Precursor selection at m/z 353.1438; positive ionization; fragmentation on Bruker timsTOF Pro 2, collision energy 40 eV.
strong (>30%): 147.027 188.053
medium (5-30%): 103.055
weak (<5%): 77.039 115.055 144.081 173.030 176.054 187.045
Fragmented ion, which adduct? [M+H]+
Molecular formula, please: C19H20N4OS
Elucidated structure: C(CC(=O)NCc1cccc(-c2csc(C)n2)c1)C1(CCC#C)N=N1
